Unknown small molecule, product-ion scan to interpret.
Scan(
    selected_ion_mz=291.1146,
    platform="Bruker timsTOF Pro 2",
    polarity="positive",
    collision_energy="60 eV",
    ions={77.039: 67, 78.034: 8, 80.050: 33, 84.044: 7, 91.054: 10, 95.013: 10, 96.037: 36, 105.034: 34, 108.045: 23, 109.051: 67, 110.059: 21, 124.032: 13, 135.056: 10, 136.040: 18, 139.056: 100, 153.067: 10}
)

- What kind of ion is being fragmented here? [M+H]+
- Formula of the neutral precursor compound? C15H15FN2O3
- Groups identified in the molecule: amide; methoxy; benzene ring; pyridine; aryl fluoride
- SMILES: COc1ccc(CNC(=O)c2ccc(=O)n(C)c2)cc1F
